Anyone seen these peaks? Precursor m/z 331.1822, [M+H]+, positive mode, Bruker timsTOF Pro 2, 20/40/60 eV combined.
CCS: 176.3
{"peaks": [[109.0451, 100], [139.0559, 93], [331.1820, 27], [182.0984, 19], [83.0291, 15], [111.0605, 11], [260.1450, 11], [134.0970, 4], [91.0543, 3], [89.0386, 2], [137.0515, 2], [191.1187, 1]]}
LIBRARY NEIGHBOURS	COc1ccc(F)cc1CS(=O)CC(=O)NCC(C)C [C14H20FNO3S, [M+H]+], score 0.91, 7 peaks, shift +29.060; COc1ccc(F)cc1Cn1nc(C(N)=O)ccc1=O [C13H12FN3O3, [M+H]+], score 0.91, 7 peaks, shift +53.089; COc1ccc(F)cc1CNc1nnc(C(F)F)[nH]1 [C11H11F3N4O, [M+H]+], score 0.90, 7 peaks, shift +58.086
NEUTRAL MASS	330.1744
FORMULA	C19H23FN2O2
DIAGNOSTIC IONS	109.0451 = fluorobenzyl; 91.0543 = benzyl/tropylium
SMILES	COc1ccc(F)cc1CN(C)CC(=O)Nc1cccc(C)c1C
